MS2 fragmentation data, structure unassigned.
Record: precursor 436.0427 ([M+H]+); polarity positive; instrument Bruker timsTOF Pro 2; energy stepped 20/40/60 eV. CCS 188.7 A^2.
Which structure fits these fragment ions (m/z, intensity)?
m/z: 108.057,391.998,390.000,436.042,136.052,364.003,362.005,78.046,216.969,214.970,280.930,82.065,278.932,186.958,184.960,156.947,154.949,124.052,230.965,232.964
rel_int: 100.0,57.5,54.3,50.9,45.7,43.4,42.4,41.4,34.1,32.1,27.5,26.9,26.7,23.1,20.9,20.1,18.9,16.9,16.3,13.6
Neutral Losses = C2H6O (ethanol) to 390.000, C3H6O2 (C3H6O2 (methyl acetate or propionic acid)) to 362.005
Formula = C16H22BrNO6S
Groups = ester, methoxy, sulfonamide, benzene ring, piperidine, aryl bromide
Smiles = CCOC(=O)C1CCN(S(=O)(=O)c2cc(OC)c(Br)cc2OC)CC1
